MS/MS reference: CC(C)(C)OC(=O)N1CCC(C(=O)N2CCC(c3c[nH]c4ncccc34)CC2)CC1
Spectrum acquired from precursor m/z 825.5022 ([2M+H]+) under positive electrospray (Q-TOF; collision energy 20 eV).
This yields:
Intense [30-100%] at m/z 313.2034	413.2554.
Moderate [5-30%] at m/z 357.1916.
CCS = 288.2
